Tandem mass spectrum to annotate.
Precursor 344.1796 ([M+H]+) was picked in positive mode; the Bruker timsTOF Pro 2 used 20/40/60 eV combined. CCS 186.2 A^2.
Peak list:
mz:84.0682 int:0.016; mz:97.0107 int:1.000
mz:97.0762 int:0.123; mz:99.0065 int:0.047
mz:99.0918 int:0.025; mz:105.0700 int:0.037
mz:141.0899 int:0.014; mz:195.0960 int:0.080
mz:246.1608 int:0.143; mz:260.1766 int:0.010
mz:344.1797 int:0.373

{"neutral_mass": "343.1718", "precursor_ion": "C19H26N3OS+", "fragments": "246.1608 C14H20N3O+; 195.0960 C10H15N2S+; 105.0700 C8H9+; 97.0762 C5H9N2+; 97.0107 C5H5S+", "formula": "C19H25N3OS", "rdbe": "9", "groups": "amide; tertiary amine; benzene ring; piperazine; thiophene", "smiles": "Cc1ccc(CNC(=O)CN2CCN(Cc3cccs3)CC2)cc1"}
